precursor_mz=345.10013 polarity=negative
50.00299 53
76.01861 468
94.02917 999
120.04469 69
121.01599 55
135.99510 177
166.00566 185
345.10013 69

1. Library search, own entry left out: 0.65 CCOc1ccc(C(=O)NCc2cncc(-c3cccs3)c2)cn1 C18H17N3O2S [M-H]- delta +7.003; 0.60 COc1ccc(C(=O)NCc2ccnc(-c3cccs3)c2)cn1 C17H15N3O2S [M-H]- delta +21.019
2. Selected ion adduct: [M-H]-
3. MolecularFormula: C18H19ClN2O3
4. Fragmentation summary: 94.02917 C5H4NO-; 76.01861 C5H2N-
5. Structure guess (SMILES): O=C(NCc1ccc(Cl)cc1)c1ccc(OCC2CCCO2)nc1
6. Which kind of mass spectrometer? Orbitrap ID-X
7. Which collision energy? NCE 45
